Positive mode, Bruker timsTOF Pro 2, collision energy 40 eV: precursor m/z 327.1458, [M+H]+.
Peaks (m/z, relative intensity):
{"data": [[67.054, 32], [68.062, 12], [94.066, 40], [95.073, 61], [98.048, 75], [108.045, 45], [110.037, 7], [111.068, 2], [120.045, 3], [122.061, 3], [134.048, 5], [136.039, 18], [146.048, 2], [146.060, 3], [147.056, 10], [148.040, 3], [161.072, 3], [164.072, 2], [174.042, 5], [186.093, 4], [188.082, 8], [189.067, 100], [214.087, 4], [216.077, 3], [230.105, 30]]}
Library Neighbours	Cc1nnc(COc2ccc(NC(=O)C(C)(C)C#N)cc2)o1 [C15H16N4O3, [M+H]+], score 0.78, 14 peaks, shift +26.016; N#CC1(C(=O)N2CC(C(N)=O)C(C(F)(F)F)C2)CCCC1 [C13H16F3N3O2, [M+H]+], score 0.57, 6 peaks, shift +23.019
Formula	C17H18N4O3
Precursor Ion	C17H19N4O3+
Smiles	Cc1nnc(COc2ccc(NC(=O)C3(C#N)CCCC3)cc2)o1
